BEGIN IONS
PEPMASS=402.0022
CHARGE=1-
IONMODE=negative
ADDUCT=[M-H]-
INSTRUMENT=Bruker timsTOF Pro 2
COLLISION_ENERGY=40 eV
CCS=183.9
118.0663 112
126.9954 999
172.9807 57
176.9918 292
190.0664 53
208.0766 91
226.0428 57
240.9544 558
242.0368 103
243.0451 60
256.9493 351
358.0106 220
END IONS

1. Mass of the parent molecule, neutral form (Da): 403.0093
2. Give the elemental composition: C16H12ClF2NO5S
3. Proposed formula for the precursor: C16H11ClF2NO5S-
4. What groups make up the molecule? carboxylic acid, aniline nitrogen, sulfonamide, benzene ring, aryl chloride
5. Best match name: 1-[3-chloro-4-(difluoromethoxy)benzenesulfonyl]-2,3-dihydro-1H-indole-7-carboxylic acid
6. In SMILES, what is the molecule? C1Cc2cccc(C(=O)O)c2N1S(=O)(=O)c1ccc(OC(F)F)c(Cl)c1
